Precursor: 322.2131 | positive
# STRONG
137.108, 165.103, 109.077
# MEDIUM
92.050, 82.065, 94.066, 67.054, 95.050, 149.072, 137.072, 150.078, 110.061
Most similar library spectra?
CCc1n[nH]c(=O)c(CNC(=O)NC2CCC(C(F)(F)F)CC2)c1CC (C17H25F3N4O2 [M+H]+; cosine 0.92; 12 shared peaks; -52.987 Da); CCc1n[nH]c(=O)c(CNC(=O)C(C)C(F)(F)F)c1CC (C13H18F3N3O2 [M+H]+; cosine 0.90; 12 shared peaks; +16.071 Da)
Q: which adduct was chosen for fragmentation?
[M+H]+
Exact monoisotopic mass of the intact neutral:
321.2052
What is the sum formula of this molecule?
C17H27N3O3
What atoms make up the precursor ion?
C17H28N3O3+
Rings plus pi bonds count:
6
Proposed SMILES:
n1[nH]c(=O)c(CNC(=O)COC2CCCCC2)c(CC)c1CC
Instrument:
Bruker timsTOF Pro 2
Energy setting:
60 eV
CCS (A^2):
183.5
